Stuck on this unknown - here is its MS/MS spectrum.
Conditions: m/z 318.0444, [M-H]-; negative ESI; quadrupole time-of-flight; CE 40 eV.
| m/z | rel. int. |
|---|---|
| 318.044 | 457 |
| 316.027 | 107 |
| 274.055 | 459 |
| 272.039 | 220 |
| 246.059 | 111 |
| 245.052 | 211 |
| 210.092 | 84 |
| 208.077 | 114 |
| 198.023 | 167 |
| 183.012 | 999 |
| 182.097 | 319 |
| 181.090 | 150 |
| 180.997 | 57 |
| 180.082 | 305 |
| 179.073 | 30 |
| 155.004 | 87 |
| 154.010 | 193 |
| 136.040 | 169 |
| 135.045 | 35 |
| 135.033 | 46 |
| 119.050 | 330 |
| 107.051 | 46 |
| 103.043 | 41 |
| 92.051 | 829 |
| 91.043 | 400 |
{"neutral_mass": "319.0514", "fragments": "274.055 C14H12NO3S-, 272.039 C14H10NO3S-, 245.052 C13H11NO2S-, 183.012 C8H7O3S-, 154.010 C7H6O2S-, 119.050 C8H7O-, 92.051 C6H6N-, 91.043 C6H5N-", "neutral_losses": "CO2 (carbon dioxide) to 274.055, CH2O2 (formic acid (or H2O + CO)) to 272.039", "formula": "C15H13NO5S", "smiles": "O=C(O)c1cccc(NS(=O)(=O)c2ccc3c(c2)COC3)c1", "name": "3-(1,3-dihydro-2-benzofuran-5-sulfonamido)benzoic acid"}
